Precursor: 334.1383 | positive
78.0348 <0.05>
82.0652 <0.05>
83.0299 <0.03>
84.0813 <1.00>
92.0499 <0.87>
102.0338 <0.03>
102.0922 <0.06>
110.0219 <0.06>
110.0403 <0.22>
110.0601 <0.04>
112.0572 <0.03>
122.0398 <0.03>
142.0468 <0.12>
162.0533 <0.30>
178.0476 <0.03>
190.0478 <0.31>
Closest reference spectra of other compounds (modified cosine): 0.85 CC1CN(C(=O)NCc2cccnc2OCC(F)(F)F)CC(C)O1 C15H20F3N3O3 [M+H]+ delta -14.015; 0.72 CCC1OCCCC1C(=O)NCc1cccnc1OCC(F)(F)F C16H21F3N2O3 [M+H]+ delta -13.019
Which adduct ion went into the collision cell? [M+H]+
Candidate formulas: C16H22ClF2NO2 (+0.9 ppm), C14H18F3N3O3 (+3.0 ppm), C9H16F5N7O (-7.9 ppm); 54 CHNOPSFCl formulas within 10 ppm
Elemental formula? C14H18F3N3O3
Key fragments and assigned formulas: 190.0478 C8H7F3NO+; 162.0533 C7H7F3N+; 142.0468 C7H6F2N+; 92.0499 C6H6N+; 84.0813 C5H10N+
Degrees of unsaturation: 6
Which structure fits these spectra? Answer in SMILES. O=C(NCc1cccnc1OCC(F)(F)F)N1CCCC(O)C1
Which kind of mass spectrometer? Bruker timsTOF Pro 2
Energy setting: 60 eV
Collision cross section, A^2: 168.1
